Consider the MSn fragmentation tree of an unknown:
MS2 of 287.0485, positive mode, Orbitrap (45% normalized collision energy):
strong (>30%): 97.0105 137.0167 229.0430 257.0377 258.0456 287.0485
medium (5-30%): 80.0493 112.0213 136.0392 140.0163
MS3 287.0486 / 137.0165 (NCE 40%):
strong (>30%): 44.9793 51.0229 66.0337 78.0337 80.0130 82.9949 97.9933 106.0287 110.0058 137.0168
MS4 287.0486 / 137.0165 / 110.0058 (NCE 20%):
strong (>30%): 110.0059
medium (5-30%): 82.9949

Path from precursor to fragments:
C14H11N2O3S+, minus C8H6O3 gives C6H5N2S+, minus CHN gives C5H4NS+
Question: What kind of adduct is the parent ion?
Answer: [M+H]+
Question: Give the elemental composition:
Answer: C14H10N2O3S
Question: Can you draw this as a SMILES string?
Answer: c1cc(-c2csc(Nc3ccc4c(c3)OCO4)n2)co1
